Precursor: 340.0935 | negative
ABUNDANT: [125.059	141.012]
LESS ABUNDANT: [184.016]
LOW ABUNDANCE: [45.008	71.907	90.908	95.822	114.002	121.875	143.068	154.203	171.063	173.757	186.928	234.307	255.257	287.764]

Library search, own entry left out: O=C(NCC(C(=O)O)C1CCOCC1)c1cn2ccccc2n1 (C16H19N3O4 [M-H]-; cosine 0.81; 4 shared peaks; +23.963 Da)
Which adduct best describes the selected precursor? [M-H]-
Neutral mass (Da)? 341.1030
Which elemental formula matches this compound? C16H20ClNO5
Main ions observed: 125.059 C7H9O2-
Output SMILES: O(C)c1cc(C(=O)NCC(C(=O)O)C2CCOCC2)ccc1Cl
Which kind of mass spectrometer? Bruker timsTOF Pro 2
Energy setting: 60 eV
CCS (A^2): 181.7
